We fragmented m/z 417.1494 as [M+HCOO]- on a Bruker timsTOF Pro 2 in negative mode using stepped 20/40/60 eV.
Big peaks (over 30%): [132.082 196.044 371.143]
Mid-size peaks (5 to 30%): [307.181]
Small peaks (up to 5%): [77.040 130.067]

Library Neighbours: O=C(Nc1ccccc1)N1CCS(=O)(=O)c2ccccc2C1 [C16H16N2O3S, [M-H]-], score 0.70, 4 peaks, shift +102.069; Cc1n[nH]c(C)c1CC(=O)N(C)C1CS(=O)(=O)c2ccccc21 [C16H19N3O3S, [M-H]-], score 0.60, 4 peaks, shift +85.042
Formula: C20H24N2O3S
Fragments: 371.143 C20H23N2O3S-; 307.181 C20H23N2O-; 196.044 C9H10NO2S-; 132.082 C9H10N-; 130.067 C9H8N-
Neutral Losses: CH2O2 (formic acid from the adduct) to 371.143
Smiles: Cc1ccccc1CC(C)NC(=O)N1CCS(=O)(=O)c2ccccc2C1
Name: N-[1-(2-methylphenyl)propan-2-yl]-1,1-dioxo-2,3,4,5-tetrahydro-1lambda6,4-benzothiazepine-4-carboxamide
